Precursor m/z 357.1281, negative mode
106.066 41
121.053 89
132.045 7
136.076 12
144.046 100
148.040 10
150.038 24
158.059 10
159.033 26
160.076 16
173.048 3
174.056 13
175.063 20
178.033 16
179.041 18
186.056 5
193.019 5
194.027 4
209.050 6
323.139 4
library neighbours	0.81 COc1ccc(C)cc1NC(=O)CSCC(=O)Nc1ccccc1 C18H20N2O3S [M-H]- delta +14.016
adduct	[M-H]-
neutral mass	358.1351
formula	C19H22N2O3S
fragments	144.046 C9H6NO-; 121.053 C7H7NO-; 106.066 C7H8N-
smiles	c1(C)ccc(OC)c(NC(=O)CSCC(=O)Nc2ccc(C)cc2)c1
instrument	Bruker timsTOF Pro 2
collision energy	40 eV
ccs	188.9
